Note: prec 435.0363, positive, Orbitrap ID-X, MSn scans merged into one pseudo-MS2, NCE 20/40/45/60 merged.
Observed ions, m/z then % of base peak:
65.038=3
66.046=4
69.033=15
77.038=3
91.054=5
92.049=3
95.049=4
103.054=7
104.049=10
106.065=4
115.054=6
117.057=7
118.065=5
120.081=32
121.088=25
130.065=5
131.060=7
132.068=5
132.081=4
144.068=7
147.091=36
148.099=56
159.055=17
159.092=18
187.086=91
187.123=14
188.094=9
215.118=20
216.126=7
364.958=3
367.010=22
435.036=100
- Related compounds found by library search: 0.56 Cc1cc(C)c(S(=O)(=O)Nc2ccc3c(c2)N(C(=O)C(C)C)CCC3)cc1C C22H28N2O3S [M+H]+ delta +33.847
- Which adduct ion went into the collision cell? [M+H]+
- Neutral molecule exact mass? 434.0300
- Deduce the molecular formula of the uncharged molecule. C19H19BrN2O3S
- Assign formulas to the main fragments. 187.086 C11H11N2O+, 148.099 C9H12N2+, 147.091 C9H11N2+, 121.088 C8H11N+, 120.081 C8H10N+
- Going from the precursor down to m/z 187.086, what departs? C8H9BrO2S
- What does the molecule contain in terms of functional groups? amide; aniline nitrogen; sulfonamide; benzene ring; aryl bromide
- Canonical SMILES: N(c1ccc2c(c1)N(C(=O)C1CC1)CCC2)S(=O)(=O)c1ccc(Br)cc1
